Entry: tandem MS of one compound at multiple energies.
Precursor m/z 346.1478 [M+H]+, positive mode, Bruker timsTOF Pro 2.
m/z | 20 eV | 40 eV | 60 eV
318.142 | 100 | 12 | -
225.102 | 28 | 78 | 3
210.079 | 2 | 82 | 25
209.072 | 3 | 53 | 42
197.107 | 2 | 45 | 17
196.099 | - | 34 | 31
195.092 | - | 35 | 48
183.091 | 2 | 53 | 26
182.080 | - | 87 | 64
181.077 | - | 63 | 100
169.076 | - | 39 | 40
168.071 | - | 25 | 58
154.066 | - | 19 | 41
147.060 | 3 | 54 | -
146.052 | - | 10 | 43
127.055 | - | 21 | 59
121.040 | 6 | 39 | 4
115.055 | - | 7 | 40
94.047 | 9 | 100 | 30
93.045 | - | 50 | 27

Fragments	196.099 C8H11FN5+; 182.080 C10H10F2N+; 154.066 C11H8N+; 147.060 C10H8F+; 127.055 C10H7+; 115.055 C9H7+; 94.047 C3H6F2N+
Formula	C17H17F2N5O
Smiles	CN(C(=O)c1ccn2nnnc2c1)C(CCc1ccccc1)C(F)F
